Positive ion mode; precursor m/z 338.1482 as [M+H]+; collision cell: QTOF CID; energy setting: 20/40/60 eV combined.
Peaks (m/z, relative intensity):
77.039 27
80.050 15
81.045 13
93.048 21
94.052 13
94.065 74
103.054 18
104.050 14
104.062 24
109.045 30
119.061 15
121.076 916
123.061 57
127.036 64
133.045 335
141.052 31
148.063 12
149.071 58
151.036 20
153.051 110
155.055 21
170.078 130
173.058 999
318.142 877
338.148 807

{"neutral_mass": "337.1402", "precursor_ion": "C17H19F3N3O+", "fragments": "318.142 C17H18F2N3O+, 173.058 C9H8F3+, 170.078 C9H10F2N+, 133.045 C9H6F+, 121.076 C7H9N2+", "neutral_losses": "FH (hydrogen fluoride) to 318.142", "formula": "C17H18F3N3O", "rdbe": "9", "groups": "amide, benzene ring, pyrazole, trifluoromethyl", "smiles": "C(F)(F)(F)c1ccc(CNC(=O)C2CCCc3[nH]ncc32)c(C)c1"}
